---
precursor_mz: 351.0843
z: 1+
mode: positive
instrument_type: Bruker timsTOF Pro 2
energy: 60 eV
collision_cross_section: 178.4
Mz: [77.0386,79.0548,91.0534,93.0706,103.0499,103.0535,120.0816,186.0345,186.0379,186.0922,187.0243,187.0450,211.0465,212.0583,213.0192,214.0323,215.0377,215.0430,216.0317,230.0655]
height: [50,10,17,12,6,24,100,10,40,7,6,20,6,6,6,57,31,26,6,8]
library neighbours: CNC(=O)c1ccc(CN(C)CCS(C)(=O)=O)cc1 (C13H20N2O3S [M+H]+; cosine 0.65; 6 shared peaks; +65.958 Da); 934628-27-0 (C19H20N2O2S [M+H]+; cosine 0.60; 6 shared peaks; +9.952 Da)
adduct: [M+H]+
candidate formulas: C16H18N2O3S2 (+3.3 ppm), C14H15FN6S2 (-3.8 ppm), C11H25Cl2N2O2PS (+5.4 ppm); 124 CHNOPSFCl formulas within 10 ppm
formula: C16H18N2O3S2
precursor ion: C16H19N2O3S2+
fragments: 214.0323 C12H8NOS+; 120.0816 C8H10N+; 77.0386 C6H5+
smiles: Cc1cccc(NC(=O)c2sccc2S(=O)(=O)NC2CC2)c1C
